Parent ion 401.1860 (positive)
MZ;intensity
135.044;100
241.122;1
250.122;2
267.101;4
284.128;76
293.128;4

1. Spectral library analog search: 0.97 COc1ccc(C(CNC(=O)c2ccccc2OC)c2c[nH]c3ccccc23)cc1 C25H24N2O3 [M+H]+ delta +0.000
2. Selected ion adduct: [M+H]+
3. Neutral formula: C25H24N2O3
4. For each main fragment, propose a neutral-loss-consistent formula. 293.128 C18H17N2O2+; 284.128 C17H18NO3+; 135.044 C8H7O2+
5. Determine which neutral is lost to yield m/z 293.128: C7H8O
6. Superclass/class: Organoheterocyclic compounds / Indoles and derivatives
7. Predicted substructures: amide; methoxy; benzene ring; indole
8. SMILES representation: COc1ccc(C(CNC(=O)c2cccc(OC)c2)c2c[nH]c3ccccc23)cc1
9. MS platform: Orbitrap ID-X
10. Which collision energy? 20% (normalized)
